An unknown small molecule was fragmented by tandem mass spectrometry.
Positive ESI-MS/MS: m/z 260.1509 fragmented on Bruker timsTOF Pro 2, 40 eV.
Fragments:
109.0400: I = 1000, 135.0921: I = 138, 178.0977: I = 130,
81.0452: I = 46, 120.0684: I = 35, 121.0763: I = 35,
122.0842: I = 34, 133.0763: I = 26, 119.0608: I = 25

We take [M+H]+, so the intact neutral weighs 260.1509 - 1.0073 = 259.1436 Da.
8 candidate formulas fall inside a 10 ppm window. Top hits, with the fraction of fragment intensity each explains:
C13H17N5O +1.2 ppm, 100%
C10H18FN5O2 -3.2 ppm, 88%
C11H22N3O2P -5.2 ppm, 88%
Since C13H17N5O explains more fragment intensity than any rival, it was chosen (+1.2 ppm, RDBE 8).
Assigned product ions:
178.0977 C9H12N3O+, loss of C4H6N2
135.0921 C8H11N2+, loss of C5H7N3O
122.0842 C7H10N2+, loss of C6H8N3O
121.0763 C7H9N2+, loss of C6H9N3O
120.0684 C7H8N2+, loss of C6H10N3O
109.0400 C5H5N2O+, loss of C8H13N3
81.0452 C4H5N2+, loss of C9H13N3O
Observed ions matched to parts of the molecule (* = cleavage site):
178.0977 *C(=O)N1CCCC(c2ncc[nH]2)C1
135.0921 *CCCC(C*)c1ncc[nH]1
109.0400 *C(=O)c1ccnn1C
81.0452 *c1ccnn1C
The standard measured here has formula C13H17N5O and structure Cn1nccc1C(=O)N1CCCC(c2ncc[nH]2)C1.
